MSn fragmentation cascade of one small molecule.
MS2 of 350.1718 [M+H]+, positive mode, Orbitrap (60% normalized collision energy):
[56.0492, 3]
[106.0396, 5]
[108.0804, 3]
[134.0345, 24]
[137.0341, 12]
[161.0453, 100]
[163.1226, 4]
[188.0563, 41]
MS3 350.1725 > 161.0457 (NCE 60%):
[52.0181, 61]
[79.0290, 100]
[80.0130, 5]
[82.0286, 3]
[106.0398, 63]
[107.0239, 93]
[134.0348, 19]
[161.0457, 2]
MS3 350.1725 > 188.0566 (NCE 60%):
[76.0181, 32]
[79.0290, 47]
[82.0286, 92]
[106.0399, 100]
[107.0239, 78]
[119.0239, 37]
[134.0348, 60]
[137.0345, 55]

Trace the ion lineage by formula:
C18H20N7O+ -(C10H14N2)-> C8H6N5O+
{"formula": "C18H19N7O", "smiles": "n1ccnn1-c1ccc(NC(=O)N2CCC(c3cccnc3)CC2)cn1"}
